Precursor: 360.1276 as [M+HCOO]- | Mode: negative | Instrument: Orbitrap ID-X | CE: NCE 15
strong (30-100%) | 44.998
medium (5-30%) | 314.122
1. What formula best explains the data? C18H21NO2S
2. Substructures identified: amide, alcohol, thioether, benzene ring
3. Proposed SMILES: CSc1ccc(C(O)CNC(=O)Cc2cccc(C)c2)cc1
